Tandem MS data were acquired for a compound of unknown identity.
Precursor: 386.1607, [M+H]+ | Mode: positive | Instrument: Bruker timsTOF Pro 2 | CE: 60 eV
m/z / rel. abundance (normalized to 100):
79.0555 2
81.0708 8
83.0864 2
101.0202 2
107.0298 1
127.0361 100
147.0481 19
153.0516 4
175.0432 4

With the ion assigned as [M+H]+, the free molecule has mass 386.1607 - 1.0073 = 385.1534.
Of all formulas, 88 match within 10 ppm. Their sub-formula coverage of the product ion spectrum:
C19H23ClF3N3 +0.4 ppm, 100%
C14H20F5N5O2 -0.8 ppm, 100%
C17H19F4N5O +2.2 ppm, 100%
C19H25F2NO3S +2.9 ppm, 100%
No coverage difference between C19H25F2NO3S and C19H23ClF3N3 was observed; formula = C19H25F2NO3S (+2.9 ppm, RDBE 7).
Diagnostic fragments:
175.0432 C7H11O3S+, loss of C12H15F2N
153.0516 C9H7F2+, loss of C10H19NO3S
147.0481 C6H11O2S+, loss of C13H15F2NO
127.0361 C7H5F2+, loss of C12H21NO3S
81.0708 C6H9+, loss of C13H17F2NO3S
Spectrum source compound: O=C(CC1CCCS(=O)(=O)C1)NC1(c2ccc(F)cc2F)CCCCC1, C19H25F2NO3S.
